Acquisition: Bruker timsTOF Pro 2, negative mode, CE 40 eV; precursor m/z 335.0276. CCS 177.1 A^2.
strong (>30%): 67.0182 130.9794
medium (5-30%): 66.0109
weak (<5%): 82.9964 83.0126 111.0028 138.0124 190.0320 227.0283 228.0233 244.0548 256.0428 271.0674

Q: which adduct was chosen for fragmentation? [M-H]-. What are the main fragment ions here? 66.0109 C2N3-. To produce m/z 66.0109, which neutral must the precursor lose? C11H11NO3S2. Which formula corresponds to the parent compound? C13H12N4O3S2. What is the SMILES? n1nc[nH]c1S(=O)(=O)Cc1csc(-c2cccc(OC)c2)n1. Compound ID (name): 3-{[2-(3-methoxyphenyl)-1,3-thiazol-4-yl]methanesulfonyl}-4H-1,2,4-triazole.
